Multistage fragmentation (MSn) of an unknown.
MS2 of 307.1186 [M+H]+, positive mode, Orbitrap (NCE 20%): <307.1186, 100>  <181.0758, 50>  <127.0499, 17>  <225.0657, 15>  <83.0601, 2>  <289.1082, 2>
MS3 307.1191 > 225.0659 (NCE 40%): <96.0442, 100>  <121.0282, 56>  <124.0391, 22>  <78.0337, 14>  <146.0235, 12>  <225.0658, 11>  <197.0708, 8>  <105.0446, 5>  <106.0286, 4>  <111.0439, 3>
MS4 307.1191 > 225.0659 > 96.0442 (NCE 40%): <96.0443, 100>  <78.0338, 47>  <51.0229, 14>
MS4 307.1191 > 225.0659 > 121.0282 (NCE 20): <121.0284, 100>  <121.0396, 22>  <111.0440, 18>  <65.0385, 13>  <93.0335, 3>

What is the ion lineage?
C17H15N4O2+ -(C4H6N2)-> C13H9N2O2+
- Give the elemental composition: C17H14N4O2
- What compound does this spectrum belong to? N-{4-[(1-methyl-1H-imidazol-2-yl)carbonyl]phenyl}pyridine-2-carboxamide
- SMILES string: c1cccc(C(=O)Nc2ccc(C(=O)c3nccn3C)cc2)n1
